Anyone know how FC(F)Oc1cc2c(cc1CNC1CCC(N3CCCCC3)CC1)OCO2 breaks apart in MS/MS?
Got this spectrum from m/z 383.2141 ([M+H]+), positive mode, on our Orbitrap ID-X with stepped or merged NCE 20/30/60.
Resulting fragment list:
DOMINANT (above 30% of base peak) at m/z 151.039 201.036.
INTERMEDIATE (5-30%) at m/z 97.045 153.035 298.125 383.214.
MINOR (below 5%) at m/z 135.044 181.170.
